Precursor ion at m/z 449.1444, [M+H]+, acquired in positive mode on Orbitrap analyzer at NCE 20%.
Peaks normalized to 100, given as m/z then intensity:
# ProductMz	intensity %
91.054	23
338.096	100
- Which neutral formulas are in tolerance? C24H21FN4O2S (+0.4 ppm), C18H21ClN8O4 (-0.7 ppm), C14H30FN4O5PS2 (-1.8 ppm), C20H27Cl2F5O (+2.7 ppm), C19H27ClF5O2P (+3.1 ppm); 143 CHNOPSFCl formulas within 5 ppm
- Elemental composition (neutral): C24H21FN4O2S
- Major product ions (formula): 338.096 C18H16N3O2S+; 91.054 C7H7+
- Diagnostic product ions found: 91.054 = benzyl/tropylium
- Identify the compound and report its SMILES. CCC(Sc1nc2ncccc2c(=O)n1Cc1ccccc1)C(=O)Nc1ccc(F)cc1
